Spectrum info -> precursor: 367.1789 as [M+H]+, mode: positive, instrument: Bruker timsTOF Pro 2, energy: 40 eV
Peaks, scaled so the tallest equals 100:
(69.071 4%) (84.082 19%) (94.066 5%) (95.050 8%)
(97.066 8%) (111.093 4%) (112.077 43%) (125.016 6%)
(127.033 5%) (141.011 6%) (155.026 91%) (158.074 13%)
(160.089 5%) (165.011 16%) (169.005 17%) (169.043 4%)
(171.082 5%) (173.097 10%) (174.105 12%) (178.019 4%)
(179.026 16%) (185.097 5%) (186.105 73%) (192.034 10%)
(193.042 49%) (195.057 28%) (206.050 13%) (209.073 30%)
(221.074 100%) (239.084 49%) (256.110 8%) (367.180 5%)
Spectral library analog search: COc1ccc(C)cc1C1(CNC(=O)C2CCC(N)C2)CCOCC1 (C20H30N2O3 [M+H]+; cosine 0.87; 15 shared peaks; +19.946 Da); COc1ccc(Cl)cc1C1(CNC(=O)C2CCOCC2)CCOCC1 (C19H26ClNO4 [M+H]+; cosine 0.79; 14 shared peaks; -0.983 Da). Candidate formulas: C15H28FN2O5P (-1.0 ppm), C19H27ClN2O3 (+1.6 ppm), C18H32Cl2O3 (-3.4 ppm), C17H23FN4O4 (+3.5 ppm); 65 CHNOPSFCl formulas within 10 ppm. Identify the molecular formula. C19H27ClN2O3. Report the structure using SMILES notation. O=C(NCC1(c2cc(Cl)ccc2OC)CCOCC1)C1CCCC1N.
